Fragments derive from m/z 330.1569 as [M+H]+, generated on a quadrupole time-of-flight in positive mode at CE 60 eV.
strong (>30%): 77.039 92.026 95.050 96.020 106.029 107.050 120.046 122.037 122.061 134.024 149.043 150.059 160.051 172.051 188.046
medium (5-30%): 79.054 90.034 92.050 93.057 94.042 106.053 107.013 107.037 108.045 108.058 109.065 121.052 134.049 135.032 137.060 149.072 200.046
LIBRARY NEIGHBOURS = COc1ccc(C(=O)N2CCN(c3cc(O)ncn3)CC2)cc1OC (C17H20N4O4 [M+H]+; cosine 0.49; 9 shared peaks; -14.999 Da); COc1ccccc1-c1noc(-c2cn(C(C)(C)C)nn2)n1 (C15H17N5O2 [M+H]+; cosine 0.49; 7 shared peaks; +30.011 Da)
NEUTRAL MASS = 329.1488
FORMULA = C16H19N5O3
SMILES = COc1ccc(-c2noc(-c3cn(C(C)(C)C)nn3)n2)c(OC)c1
